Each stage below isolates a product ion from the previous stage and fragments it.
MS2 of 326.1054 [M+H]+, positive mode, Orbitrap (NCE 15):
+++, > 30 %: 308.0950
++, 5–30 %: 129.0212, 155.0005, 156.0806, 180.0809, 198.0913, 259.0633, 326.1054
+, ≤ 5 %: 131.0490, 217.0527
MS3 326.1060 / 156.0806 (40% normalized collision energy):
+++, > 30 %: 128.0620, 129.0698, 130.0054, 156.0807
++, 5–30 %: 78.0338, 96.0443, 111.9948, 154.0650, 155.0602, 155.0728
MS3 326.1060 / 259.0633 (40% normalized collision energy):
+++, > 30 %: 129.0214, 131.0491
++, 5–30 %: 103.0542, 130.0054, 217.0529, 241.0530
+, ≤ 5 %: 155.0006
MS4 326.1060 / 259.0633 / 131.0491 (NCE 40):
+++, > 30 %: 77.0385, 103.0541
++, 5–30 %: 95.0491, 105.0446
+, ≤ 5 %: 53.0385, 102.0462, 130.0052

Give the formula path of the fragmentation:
C18H17ClN3O+, minus C7H7ClN2O gives C11H10N+
C18H17ClN3O+, minus C4H5N gives C14H12ClN2O+, minus C5H5ClN2 gives C9H7O+
Formula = C18H16ClN3O
Smiles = c1ccn(C(CC(=O)Nc2ccc(Cl)cn2)c2ccccc2)c1
